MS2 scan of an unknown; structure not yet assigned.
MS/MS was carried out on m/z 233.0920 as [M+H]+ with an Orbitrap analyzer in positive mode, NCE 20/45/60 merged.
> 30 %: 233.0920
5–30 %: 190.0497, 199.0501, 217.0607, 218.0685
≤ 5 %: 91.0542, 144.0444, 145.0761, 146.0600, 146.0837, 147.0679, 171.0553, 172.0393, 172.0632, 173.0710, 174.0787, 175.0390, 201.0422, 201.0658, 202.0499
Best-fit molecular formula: C12H12N2O3. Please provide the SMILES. c1(-c2cc(C(=O)O)ccc2OC)ccnn1C.
